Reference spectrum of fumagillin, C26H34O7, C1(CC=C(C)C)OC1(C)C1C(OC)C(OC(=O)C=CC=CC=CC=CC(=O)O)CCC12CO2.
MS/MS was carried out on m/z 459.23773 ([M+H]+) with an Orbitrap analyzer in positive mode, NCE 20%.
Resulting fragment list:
major [over 30%]: m/z 131.04895 [C9H7O+] 177.05472 [C10H9O3+] 215.14323 [C15H19O+] 233.15411 [C15H21O2+]
moderate [5 to 30%]: m/z 83.01251 [C4H3O2+] 91.05416 [C7H7+] 121.06480 [C8H9O+] 125.09591 [C8H13O+] 131.08537 [C10H11+] 139.07546 [C8H11O2+] 149.05975 [C9H9O2+] 149.09602 [C10H13O+] 187.14803 [C14H19+] 197.13245
